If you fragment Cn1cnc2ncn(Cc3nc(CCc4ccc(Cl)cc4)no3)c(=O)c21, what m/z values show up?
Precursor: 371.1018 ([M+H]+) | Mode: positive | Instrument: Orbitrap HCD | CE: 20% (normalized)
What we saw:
139.0311 2 C8H8Cl+
163.0616 12 C7H7N4O+
181.0533 3 C9H10ClN2+
181.0722 9
191.0567 26
233.0787 8 C9H9N6O2+
371.1020 100 C17H16ClN6O2+
